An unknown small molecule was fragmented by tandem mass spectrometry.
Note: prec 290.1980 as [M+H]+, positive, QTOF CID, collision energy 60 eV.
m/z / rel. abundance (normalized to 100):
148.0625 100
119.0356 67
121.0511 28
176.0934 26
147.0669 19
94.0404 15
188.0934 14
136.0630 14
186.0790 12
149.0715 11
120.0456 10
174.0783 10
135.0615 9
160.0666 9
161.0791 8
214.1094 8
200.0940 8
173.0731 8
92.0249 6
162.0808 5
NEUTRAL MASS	289.1903
PRECURSOR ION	C15H24N5O+
FRAGMENTS	148.0625 C6H6N5+, 121.0511 C5H5N4+, 119.0356 C5H3N4+
DIAGNOSTIC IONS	136.0630 = protonated adenine
FORMULA	C15H23N5O
RDBE	7
GROUPS	methoxy, piperidine, imidazole, pyrimidine
SMILES	CCn1cnc2c(N3CCC(OC)C(C)(C)C3)ncnc21
